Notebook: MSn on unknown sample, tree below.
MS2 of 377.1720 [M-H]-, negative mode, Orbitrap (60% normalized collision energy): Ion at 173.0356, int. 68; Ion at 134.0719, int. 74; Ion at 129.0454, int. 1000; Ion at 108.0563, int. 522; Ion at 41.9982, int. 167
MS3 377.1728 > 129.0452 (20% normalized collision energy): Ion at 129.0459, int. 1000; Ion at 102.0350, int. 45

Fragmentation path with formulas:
C20H21N6O2- -(C12H16N4O2)-> C8H5N2-
1. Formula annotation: C20H22N6O2
2. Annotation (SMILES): COC1CC(CNC(=O)c2cnc3cnccc3c2)N(c2cc(C)ncn2)C1
